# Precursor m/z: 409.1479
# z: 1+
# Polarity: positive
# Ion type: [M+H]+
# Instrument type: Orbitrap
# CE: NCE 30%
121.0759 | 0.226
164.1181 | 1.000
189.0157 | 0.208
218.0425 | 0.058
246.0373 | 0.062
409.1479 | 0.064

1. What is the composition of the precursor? C19H20F3N4O3+
2. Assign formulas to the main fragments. 189.0157 C8H4F3O2+; 164.1181 C9H14N3+; 121.0759 C7H9N2+
3. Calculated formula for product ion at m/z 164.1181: C9H14N3+
4. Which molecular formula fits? C19H19F3N4O3
5. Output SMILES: N1(c2ccccn2)CCN(C(=O)CNC(=O)c2ccc(OC(F)(F)F)cc2)CC1
6. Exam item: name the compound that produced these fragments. N-{2-OXO-2-[4-(PYRIDIN-2-YL)PIPERAZIN-1-YL]ETHYL}-4-(TRIFLUOROMETHOXY)BENZAMIDE
